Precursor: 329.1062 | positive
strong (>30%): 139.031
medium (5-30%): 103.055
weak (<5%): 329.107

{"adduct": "[M+H]+", "neutral_mass": "328.0979", "formula": "C18H17ClN2O2", "smiles": "C1(=O)CC(NCCc2ccccc2Cl)C(=O)N1c1ccccc1", "instrument": "Orbitrap ID-X", "collision_energy": "NCE 30%"}
